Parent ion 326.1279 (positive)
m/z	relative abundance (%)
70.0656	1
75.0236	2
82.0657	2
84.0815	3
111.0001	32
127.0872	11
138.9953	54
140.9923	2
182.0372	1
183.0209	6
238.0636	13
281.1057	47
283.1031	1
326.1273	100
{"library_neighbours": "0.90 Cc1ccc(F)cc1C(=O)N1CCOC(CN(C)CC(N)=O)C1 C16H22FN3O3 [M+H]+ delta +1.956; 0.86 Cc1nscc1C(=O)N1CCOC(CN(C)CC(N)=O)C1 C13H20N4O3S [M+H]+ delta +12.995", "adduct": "[M+H]+", "formula": "C15H20ClN3O3", "precursor_ion": "C15H21ClN3O3+", "fragments": "281.1057 C14H18ClN2O2+, 138.9953 C7H4ClO+, 111.0001 C6H4Cl+", "neutral_losses": "CH3NO (formamide (or NH3 + CO)) to 281.1057", "groups": "amide; tertiary amine; benzene ring; morpholine; aryl chloride", "smiles": "CN(CC(N)=O)CC1CN(C(=O)c2cccc(Cl)c2)CCO1", "instrument": "Bruker timsTOF Pro 2", "collision_energy": "stepped 20/40/60 eV"}
